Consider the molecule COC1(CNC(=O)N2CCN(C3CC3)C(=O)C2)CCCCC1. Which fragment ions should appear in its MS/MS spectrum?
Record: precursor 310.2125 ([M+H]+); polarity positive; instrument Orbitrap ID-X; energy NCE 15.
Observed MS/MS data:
>30% at m/z 278.1863 [C15H24N3O2+]; 184.1080 [C8H14N3O2+].
5-30% at m/z 156.1130 [C7H14N3O+]; 113.1071 [C6H13N2+].
<5% at m/z 310.2124 [C16H28N3O3+]; 250.1915 [C14H24N3O+]; 141.1021 [C7H13N2O+]; 95.0854 [C7H11+].
